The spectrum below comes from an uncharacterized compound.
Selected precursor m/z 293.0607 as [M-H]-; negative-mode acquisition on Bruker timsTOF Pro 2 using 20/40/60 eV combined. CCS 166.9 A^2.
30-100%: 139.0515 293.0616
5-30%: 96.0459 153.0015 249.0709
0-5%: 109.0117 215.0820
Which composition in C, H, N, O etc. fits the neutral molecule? C13H14N2O4S. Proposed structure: Cc1noc(C)c1C(=O)NC(CC(=O)O)c1cccs1.
